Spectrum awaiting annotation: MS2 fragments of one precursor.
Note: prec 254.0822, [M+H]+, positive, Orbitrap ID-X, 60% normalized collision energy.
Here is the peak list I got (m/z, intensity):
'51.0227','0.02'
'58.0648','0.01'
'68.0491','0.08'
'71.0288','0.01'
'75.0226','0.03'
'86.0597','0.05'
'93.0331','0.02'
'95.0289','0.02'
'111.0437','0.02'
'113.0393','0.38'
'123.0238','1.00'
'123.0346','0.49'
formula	C12H12FNO4
smiles	O=C(O)C1CC(O)CN1C(=O)c1ccc(F)cc1
